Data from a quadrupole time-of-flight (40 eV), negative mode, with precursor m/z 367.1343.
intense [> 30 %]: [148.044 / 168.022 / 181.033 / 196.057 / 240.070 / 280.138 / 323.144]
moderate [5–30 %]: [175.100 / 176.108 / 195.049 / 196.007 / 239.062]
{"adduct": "[M-H]-", "neutral_mass": "368.1406", "formula": "C17H24N2O5S", "smiles": "CC(C)(C(=O)O)C(=O)NCc1cccc(S(=O)(=O)N2CCCCC2)c1", "name": "2,2-dimethyl-2-({[3-(piperidine-1-sulfonyl)phenyl]methyl}carbamoyl)acetic acid"}
